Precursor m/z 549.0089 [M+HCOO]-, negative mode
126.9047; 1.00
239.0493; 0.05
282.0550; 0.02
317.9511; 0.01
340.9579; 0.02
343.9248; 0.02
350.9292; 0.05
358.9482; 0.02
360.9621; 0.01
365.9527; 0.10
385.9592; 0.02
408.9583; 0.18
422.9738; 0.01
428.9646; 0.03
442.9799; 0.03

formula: C17H15F2IN4O4
fragments: 126.9047 I-
diagnostic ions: 126.9047 = iodide
class: Organoheterocyclic compounds > Pyridopyrimidines > Pyrido2,3-dpyrimidines
smiles: Cn1c(=O)c(F)c(Nc2ccc(I)cc2F)c2c(=O)n(CC(O)CO)cnc21
instrument: Orbitrap ID-X
collision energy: 60% (normalized)
